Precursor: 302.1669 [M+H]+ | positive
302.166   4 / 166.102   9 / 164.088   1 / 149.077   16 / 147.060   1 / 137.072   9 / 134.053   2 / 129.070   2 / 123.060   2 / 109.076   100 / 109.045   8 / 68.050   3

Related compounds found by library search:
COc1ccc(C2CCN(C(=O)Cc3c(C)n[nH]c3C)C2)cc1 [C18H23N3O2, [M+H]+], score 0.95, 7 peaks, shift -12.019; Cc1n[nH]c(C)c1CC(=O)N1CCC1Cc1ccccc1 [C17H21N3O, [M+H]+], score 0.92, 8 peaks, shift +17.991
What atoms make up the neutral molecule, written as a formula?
C17H20FN3O
Note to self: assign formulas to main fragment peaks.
166.102 C10H13FN+; 149.077 C10H10F+; 137.072 C7H9N2O+; 109.076 C6H9N2+; 109.045 C7H6F+
Proposed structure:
Cc1n[nH]c(C)c1CC(=O)N1CCc2cc(F)ccc2C1C
Which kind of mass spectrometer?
Bruker timsTOF Pro 2
Collision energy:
40 eV
CCS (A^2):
179.9
